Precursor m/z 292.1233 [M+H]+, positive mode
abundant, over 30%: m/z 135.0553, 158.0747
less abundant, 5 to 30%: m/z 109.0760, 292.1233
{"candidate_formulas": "C7H16F3N5O4 (+2.0 ppm), C13H17N5OS (+2.2 ppm), C8H12F3N9 (-2.6 ppm), C11H19FN3O3P (+4.2 ppm); 14 CHNOPSFCl formulas within 5 ppm", "formula": "C13H17N5OS", "smiles": "c1ccncc1CNC(=O)Nc1nc(C(C)(C)C)ns1", "instrument": "Orbitrap ID-X", "collision_energy": "NCE 20"}
